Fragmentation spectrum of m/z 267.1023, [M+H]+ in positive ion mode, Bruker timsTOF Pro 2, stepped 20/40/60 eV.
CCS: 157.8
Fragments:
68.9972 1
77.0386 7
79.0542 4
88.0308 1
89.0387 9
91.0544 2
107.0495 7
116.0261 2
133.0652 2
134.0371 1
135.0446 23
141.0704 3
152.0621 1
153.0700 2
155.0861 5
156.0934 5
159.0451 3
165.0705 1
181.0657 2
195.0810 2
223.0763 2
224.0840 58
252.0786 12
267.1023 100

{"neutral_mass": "266.0943", "precursor_ion": "C17H15O3+", "fragments": "252.0786 C16H12O3+; 224.0840 C15H12O2+; 89.0387 C7H5+", "neutral_losses": "CH3 (a methyl radical) to 252.0786", "diagnostic_ions": "77.0386 = phenyl", "formula": "C17H14O3", "rdbe": "11", "class": "Phenylpropanoids and polyketides / Flavonoids", "groups": "methoxy; benzene ring", "smiles": "COc1ccc(-c2cc(=O)c3cc(C)ccc3o2)cc1", "name": "2-(4-Methoxyphenyl)-6-methyl-4H-chromen-4-one"}
